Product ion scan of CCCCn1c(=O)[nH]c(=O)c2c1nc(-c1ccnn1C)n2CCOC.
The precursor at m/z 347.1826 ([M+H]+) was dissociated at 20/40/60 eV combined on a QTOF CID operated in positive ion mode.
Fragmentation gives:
+++, 30-100%	259.095 347.184
++, 5-30%	108.056 190.073 216.053 216.089 233.079 242.068 248.115 289.142 315.158
+, 0-5%	109.040 134.072 188.094 291.121
